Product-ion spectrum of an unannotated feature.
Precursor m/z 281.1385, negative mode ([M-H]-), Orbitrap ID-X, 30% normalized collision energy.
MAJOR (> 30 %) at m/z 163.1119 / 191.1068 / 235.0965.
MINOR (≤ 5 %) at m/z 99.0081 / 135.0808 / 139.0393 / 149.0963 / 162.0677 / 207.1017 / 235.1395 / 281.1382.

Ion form [M-H]-; neutral M computed as 281.1385 + 1.0073 = 282.1458.
For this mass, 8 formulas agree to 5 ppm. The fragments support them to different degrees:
C9H23N4O4P +0.3 ppm, 97%
C10H23ClN4O3 -0.3 ppm, 73%
C8H19FN6O4 +2.1 ppm, 98%
C15H22O5 -3.4 ppm, 99%
Fragment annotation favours C15H22O5, with a -3.4 ppm error and RDBE of 5.
My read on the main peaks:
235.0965 C13H15O4-, loss of ethanol (C2H6O)
207.1017 C12H15O3-, loss of C3H6O2
191.1068 C12H15O2-, loss of C3H6O3
163.1119 C11H15O-, loss of C4H6O4
139.0393 C7H7O3-, loss of C8H14O2
99.0081 C4H3O3-, loss of C11H18O2
Fragment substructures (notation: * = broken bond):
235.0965 *C(=O)C1C2CCC(=O)C2CC(CC)C1C(=O)O
207.1017 *C1C2CCC(=O)C2CC(CC)C1C(=O)O
163.1119 *C1C(CC)CC2C(=O)CCC2C1*
The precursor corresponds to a C15H22O5 species with structure CCOC(=O)C1C2CCC(=O)C2CC(CC)C1C(=O)O.
